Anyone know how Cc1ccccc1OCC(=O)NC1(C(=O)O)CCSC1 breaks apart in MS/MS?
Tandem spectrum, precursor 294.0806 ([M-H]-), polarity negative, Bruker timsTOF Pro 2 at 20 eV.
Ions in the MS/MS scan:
DOMINANT (above 30% of base peak)	204.1038
INTERMEDIATE (5-30%)	107.0494 / 146.0972 / 294.0796
